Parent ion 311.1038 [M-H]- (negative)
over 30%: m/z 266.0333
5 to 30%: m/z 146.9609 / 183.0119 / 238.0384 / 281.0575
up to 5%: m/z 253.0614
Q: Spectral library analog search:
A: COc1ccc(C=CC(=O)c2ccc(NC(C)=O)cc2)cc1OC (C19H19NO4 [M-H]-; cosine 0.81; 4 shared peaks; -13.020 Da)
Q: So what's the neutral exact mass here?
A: 312.1110
Q: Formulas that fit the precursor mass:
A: C8H18FN6O4P (-0.1 ppm), C17H16N2O4 (+0.2 ppm), C14H17FN2O5 (-3.4 ppm), C18H17FN2S (+4.6 ppm); 24 CHNOPSFCl formulas within 5 ppm
Q: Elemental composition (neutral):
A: C17H16N2O4
Q: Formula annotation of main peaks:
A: 281.0575 C15H9N2O4-, 253.0614 C14H9N2O3-
Q: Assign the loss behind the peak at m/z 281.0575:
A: C2H6
Q: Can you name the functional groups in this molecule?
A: amide, methoxy, benzene ring
Q: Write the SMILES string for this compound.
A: COc1ccc(-c2nc3ccc(NC(C)=O)cc3o2)cc1OC
Q: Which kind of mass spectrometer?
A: Orbitrap ID-X
Q: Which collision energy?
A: 60% (normalized)
